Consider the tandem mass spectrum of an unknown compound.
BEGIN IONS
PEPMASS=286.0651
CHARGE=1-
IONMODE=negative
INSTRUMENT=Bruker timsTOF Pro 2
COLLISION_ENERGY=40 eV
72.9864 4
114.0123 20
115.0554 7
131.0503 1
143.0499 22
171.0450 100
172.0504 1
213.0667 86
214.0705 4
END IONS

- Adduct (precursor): [M-H]-
- What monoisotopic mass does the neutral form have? 287.0728
- What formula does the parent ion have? C14H12N3O2S-
- Formula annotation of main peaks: 171.0450 C11H7O2-, 143.0499 C10H7O-, 115.0554 C9H7-, 114.0123 C3H4N3S-
- Write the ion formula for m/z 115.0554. C9H7-
- What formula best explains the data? C14H13N3O2S
- Groups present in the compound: amide, benzene ring, furan
- Enter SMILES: Cc1ccc2occ(CC(=O)Nc3nnc(C)s3)c2c1
